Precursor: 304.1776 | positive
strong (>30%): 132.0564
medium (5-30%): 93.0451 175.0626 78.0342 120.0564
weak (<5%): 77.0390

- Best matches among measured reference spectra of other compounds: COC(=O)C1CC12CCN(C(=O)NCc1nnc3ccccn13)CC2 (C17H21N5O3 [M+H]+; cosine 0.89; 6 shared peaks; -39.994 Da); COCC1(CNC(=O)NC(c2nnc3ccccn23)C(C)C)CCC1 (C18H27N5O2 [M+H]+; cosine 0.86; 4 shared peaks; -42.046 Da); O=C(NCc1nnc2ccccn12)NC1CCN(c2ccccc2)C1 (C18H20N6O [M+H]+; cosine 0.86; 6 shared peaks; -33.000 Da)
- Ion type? [M+H]+
- what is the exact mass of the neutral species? 303.1695
- What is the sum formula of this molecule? C15H21N5O2
- MS2 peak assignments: 175.0626 C8H7N4O+, 132.0564 C7H6N3+, 120.0564 C6H6N3+, 93.0451 C5H5N2+, 78.0342 C5H4N+
- Name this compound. 2-ethyl-2-methyl-N-({[1,2,4]triazolo[4,3-a]pyridin-3-yl}methyl)morpholine-4-carboxamide
- Annotated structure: c1cccc2nnc(CNC(=O)N3CCOC(C)(CC)C3)n12
- Instrument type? Bruker timsTOF Pro 2
- CE: 60 eV
- CCS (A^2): 175.3
